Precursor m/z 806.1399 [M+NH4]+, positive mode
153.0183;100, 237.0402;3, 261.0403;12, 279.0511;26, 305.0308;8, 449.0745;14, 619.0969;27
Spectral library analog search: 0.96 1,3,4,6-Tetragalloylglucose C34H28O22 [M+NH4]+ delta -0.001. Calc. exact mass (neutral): 788.1072. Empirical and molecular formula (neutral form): C34H28O22. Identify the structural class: Phenylpropanoids and polyketides > Tannins. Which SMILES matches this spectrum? O=C(OCC1OC(OC(=O)c2cc(O)c(O)c(O)c2)C(OC(=O)c2cc(O)c(O)c(O)c2)C(O)C1OC(=O)c1cc(O)c(O)c(O)c1)c1cc(O)c(O)c(O)c1. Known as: 1,2,4,6-tetragalloylglucose. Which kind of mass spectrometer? Orbitrap ID-X. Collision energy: 15% (normalized).
